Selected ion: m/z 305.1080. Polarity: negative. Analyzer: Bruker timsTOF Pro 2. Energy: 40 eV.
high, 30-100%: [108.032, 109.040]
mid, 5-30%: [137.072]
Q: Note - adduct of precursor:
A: [M-H]-
Q: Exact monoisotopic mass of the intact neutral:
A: 306.1150
Q: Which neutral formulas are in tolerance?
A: C12H12F2N8 (-0.1 ppm), C15H24Cl2O2 (-0.2 ppm), C14H18N4O2S (+0.8 ppm), C7H18F3N6O2P (-9.2 ppm), C14H23FO2S2 (+9.6 ppm); 42 CHNOPSFCl formulas within 10 ppm
Q: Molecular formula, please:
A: C14H18N4O2S
Q: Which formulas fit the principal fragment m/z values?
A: 137.072 C7H9N2O-, 109.040 C5H5N2O-, 108.032 C5H4N2O-
Q: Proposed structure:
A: CCOc1ncccc1NC(=O)NC(C)c1nc(C)cs1
